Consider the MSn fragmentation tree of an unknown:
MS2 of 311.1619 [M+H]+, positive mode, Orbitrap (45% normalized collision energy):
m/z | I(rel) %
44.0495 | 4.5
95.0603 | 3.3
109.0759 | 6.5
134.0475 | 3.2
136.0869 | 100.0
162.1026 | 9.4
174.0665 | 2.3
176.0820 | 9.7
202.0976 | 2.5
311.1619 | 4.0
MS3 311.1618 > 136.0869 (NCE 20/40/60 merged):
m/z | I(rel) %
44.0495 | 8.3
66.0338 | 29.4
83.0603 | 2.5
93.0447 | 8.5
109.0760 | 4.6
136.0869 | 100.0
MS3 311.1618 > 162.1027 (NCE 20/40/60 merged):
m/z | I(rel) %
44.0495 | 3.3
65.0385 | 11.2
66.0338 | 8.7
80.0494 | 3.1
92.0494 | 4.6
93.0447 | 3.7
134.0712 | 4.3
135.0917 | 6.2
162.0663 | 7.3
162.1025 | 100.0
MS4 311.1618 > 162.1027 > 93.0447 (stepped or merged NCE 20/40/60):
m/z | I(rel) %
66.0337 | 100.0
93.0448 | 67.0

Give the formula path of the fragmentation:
C16H19N6O+ -(C9H9N3O)-> C7H10N3+
C16H19N6O+ -(C7H7N3O)-> C9H12N3+ -(C4H7N)-> C5H5N2+
{"formula": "C16H18N6O", "smiles": "Cc1cncnc1N1CCN(c2cccc3[nH]c(=O)[nH]c23)CC1"}
